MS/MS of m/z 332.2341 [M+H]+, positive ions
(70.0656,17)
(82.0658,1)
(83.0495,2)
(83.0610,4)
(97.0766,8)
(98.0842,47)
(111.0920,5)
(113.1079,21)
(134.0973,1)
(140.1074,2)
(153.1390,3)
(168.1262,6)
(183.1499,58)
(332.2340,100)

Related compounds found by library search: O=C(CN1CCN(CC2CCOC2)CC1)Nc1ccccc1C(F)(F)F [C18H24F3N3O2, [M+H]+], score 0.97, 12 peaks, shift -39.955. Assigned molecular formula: C19H29N3O2. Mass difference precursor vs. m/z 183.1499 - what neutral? C9H11NO. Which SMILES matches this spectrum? Cc1cccc(C)c1NC(=O)CN1CCN(CC2CCOC2)CC1. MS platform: Bruker timsTOF Pro 2. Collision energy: 20/40/60 eV combined. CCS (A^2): 184.4.
